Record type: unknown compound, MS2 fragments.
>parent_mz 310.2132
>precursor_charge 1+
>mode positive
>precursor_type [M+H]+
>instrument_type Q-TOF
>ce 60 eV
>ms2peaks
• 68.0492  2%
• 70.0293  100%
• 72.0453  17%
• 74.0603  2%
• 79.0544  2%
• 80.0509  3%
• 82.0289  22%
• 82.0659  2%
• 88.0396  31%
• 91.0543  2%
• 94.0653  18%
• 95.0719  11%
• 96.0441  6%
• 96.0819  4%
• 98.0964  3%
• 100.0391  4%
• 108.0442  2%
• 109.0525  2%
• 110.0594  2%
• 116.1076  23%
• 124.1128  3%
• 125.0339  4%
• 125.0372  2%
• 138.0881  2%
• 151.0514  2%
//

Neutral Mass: 309.2052
Precursor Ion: C16H28N3O3+
Fragments: 116.1076 C6H14NO+; 88.0396 C3H6NO2+; 70.0293 C3H4NO+
Formula: C16H27N3O3
Rdbe: 5
Groups: urea; morpholine
Smiles: CCC(CC)c1cc(CNC(=O)N2CCOCC2CC)on1
Name: 3-ethyl-N-{[3-(pentan-3-yl)-1,2-oxazol-5-yl]methyl}morpholine-4-carboxamide
